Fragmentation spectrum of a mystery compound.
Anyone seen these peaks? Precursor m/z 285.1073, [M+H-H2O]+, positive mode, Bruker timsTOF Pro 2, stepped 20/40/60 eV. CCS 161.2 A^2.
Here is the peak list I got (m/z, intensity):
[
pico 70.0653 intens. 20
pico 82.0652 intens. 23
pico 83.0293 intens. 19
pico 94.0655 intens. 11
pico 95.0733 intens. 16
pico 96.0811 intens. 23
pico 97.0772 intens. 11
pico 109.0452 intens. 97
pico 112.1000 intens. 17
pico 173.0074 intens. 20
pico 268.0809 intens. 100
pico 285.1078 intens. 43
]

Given [M+H-H2O]+, one obtains M = 285.1073 + 17.0033 = 302.1106 Da.
10 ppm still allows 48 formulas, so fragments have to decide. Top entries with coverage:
C11H13F3N6O +1.0 ppm, 100%
C13H19FN2O3S +1.8 ppm, 100%
C8H14F4N6O2 -2.8 ppm, 94%
C9H18F3N4O2P -4.5 ppm, 94%
C7H20FN6O2PS +5.2 ppm, 100%
In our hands C13H19FN2O3S and C11H13F3N6O covered the product ions equally; we went with C13H19FN2O3S (+1.8 ppm, RDBE 5).
Proposed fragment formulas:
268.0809 C13H15FNO2S+, loss of ammonia (H3N)
173.0074 C7H6FO2S+, loss of C6H12N2
109.0452 C7H6F+, loss of C6H12N2O2S; fluorobenzyl
96.0811 C6H10N+, loss of C7H8FNO2S
82.0652 C5H8N+, loss of C8H10FNO2S
Formula C13H19FN2O3S - structure Cc1cc(F)ccc1S(=O)(=O)N1CCC(O)(CN)CC1.
